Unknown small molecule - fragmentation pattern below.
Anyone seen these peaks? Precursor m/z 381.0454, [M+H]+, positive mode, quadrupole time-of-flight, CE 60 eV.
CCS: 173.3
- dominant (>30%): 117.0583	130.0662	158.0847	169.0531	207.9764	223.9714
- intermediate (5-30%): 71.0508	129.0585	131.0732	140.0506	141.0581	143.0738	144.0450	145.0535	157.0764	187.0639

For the [M+H]+ case the neutral comes to 381.0454 - 1.0073 = 380.0381 Da.
Allowing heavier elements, C16H17BrN2O4 fits at +2.5 ppm (RDBE 9).
Main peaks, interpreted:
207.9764 C9H7BrN+, loss of C7H11NO4
169.0531 C11H7NO+, loss of C5H11BrNO3
158.0847 C10H10N2+, loss of C6H8BrO4
143.0738 C10H9N+, loss of C6H9BrNO4
141.0581 C10H7N+, loss of C6H11BrNO4
131.0732 C9H9N+, loss of C7H9BrNO4
130.0662 C9H8N+, loss of C7H10BrNO4; indolylmethyl (quinolinium)
129.0585 C9H7N+, loss of C7H11BrNO4
117.0583 C8H7N+, loss of C8H11BrNO4
Portions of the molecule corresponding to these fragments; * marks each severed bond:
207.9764 *Cc1c[nH]c2ccc(Br)cc12
131.0732 *Cc1c[nH]c2ccc(*)cc12
130.0662 *Cc1c[nH]c2ccc(*)cc12
129.0585 *Cc1c[nH]c2ccc(*)cc12
Formula C16H17BrN2O4 - structure O=C(O)C(Cc1c[nH]c2ccc(Br)cc12)NC(=O)C1CCCO1.
